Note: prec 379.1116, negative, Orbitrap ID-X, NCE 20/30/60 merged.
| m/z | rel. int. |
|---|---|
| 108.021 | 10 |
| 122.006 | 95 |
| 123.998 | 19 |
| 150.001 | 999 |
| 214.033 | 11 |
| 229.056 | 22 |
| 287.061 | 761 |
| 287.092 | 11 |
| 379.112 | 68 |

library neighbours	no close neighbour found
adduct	[M-H]-
neutral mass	380.1195
formula	C21H20N2O3S
precursor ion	C21H19N2O3S-
rdbe	13
smiles	N(C(=O)COc1ccc(OC)cc1)c1ccc(SCc2cccnc2)cc1
